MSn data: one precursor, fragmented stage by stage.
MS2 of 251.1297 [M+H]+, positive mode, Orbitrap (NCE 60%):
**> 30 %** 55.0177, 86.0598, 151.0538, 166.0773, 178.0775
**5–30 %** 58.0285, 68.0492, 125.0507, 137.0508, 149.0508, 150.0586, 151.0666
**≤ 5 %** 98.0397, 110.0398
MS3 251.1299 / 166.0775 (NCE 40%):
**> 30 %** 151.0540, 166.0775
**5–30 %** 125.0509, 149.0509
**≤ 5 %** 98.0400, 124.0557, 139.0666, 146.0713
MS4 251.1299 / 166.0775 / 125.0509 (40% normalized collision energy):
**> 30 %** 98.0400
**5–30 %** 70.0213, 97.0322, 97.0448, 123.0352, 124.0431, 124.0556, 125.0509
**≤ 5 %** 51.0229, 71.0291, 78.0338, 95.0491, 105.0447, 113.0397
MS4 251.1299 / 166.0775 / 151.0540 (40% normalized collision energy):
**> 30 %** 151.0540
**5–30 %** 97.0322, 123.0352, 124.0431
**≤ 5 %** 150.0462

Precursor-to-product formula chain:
C12H16FN4O+, minus C4H7NO gives C8H9FN3+, minus C2H3N gives C6H6FN2+
C12H16FN4O+, minus C4H7NO gives C8H9FN3+, minus CH3 gives C7H6FN3+
- From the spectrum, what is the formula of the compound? C12H15FN4O
- Which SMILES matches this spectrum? n1(C)c(NCCC(=O)NC)nc2ccc(F)cc21
- Name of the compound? 3-[(6-fluoro-1-methyl-1H-1,3-benzodiazol-2-yl)amino]-N-methylpropanamide
